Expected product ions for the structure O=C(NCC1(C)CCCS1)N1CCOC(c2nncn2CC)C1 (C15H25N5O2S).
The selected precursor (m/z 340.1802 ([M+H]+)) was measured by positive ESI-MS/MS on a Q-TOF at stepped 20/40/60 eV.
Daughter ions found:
mz | 115.058 | 340.180 | 183.124 | 209.104 | 226.130 | 81.070 | 181.073 | 86.061 | 112.088 | 79.054 | 117.054 | 84.056 | 98.072 | 110.072 | 112.051 | 87.027 | 73.011 | 72.044
rel. int. | 100 | 61 | 23 | 21 | 20 | 16 | 14 | 9 | 7 | 6 | 6 | 5 | 3 | 3 | 3 | 2 | 2 | 2
label | C6H11S+ | C15H26N5O2S+ | C8H15N4O+ | C9H13N4O2+ | C9H16N5O2+ | C6H9+ | C7H9N4O2+ | C4H8NO+ | C5H10N3+ | C6H7+ | - | C3H6N3+ | C4H8N3+ | C5H8N3+ | C4H6N3O+ | C4H7S+ | C3H5S+ | C3H6NO+
Ion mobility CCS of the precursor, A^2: 175.2
